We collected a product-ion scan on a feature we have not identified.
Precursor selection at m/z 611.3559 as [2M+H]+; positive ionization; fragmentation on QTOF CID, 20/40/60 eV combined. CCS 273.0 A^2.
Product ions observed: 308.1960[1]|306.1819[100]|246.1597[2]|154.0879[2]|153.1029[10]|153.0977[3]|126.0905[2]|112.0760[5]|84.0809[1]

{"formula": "C16H23N3O3", "smiles": "CCCn1cc(NC(=O)C2CCCN(C(C)=O)C2)ccc1=O"}
